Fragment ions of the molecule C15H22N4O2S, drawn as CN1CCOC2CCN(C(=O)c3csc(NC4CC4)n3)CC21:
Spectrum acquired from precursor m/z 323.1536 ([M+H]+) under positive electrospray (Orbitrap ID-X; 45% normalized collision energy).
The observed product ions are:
m/z,Int.
58.0652,11
70.0651,4
82.0651,3
86.0600,4
88.0216,7
88.0757,8
96.0808,2
114.0914,4
126.0912,2
139.0324,2
140.1070,36
141.0481,4
149.0710,2
167.0275,2
181.0431,3
185.0379,100
248.0851,5
323.1530,3
